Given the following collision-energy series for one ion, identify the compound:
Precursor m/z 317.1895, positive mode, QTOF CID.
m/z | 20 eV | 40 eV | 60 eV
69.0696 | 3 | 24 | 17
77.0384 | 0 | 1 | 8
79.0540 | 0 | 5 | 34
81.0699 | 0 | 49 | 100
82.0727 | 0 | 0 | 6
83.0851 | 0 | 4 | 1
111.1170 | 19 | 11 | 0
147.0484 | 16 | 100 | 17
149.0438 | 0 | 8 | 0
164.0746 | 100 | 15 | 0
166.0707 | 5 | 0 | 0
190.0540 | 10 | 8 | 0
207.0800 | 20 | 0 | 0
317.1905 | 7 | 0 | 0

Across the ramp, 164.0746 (C6H14NO2S+) is the base peak at the low end and 81.0699 (C6H9+) at the high end.
Question: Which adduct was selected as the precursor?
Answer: [M+H]+
Question: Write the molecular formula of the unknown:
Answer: C15H28N2O3S
Question: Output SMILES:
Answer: CC(C)(NC(=O)NCC1CCS(=O)(=O)CC1)C1CCCC1
Question: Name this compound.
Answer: 3-(2-cyclopentylpropan-2-yl)-1-[(1,1-dioxo-1lambda6-thian-4-yl)methyl]urea
